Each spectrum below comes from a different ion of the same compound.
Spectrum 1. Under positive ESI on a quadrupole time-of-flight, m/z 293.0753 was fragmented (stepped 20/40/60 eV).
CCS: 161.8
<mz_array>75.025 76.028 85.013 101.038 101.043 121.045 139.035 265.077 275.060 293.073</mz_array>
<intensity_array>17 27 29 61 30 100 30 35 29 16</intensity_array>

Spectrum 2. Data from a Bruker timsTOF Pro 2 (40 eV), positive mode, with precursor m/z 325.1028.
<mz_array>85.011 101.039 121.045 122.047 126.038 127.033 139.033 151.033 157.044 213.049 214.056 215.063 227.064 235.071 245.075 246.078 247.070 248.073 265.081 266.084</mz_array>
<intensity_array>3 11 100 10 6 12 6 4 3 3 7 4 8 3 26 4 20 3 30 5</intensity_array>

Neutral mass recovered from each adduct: 324.0942 from 293.0753 as [M+H-CH3OH]+, 324.0955 from 325.1028 as [M+H]+.
Q: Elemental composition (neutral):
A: C15H17FN2O3S
Q: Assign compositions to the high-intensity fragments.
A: from the [M+H-CH3OH]+ precursor, 275.060 C14H12FN2OS+, 265.077 C13H14FN2OS+, 121.045 C8H6F+, 101.038 C8H5+
Q: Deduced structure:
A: COC(C)(C(=O)Nc1nc(CCO)cs1)c1ccccc1F
Q: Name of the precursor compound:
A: 2-(2-fluorophenyl)-N-[4-(2-hydroxyethyl)-1,3-thiazol-2-yl]-2-methoxypropanamide
